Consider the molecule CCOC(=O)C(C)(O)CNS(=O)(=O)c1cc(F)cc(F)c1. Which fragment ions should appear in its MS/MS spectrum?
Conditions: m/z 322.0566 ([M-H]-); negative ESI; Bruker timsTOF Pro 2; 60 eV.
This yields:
	113.021 100%
	93.015 77%
	128.032 17%
	73.009 10%
	129.016 5%
	191.994 4%
	108.026 4%
	88.020 3%
Ion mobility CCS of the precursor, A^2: 166.3
